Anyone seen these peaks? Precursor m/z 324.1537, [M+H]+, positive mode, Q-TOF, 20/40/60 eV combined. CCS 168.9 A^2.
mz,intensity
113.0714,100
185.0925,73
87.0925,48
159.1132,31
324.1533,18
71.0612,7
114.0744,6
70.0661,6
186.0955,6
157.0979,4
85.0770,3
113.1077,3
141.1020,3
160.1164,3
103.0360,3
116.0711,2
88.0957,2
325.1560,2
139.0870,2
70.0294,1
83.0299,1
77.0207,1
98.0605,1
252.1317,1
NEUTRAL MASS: 323.1457
PRECURSOR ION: C13H21F3N3O3+
FRAGMENTS: 185.0925 C8H13N2O3+; 113.0714 C5H9N2O+; 87.0925 C4H11N2+
FORMULA: C13H20F3N3O3
RDBE: 4
SMILES: CC(O)C(=O)N1CCN(C(=O)NC(C2CC2)C(F)(F)F)CC1
NAME: N-(1-cyclopropyl-2,2,2-trifluoroethyl)-4-(2-hydroxypropanoyl)piperazine-1-carboxamide
